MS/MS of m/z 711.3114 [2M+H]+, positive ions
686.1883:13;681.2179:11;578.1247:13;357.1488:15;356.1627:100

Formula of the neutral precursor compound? C17H20F3N3O2. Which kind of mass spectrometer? Bruker timsTOF Pro 2. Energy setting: 20 eV. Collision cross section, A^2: 236.0.
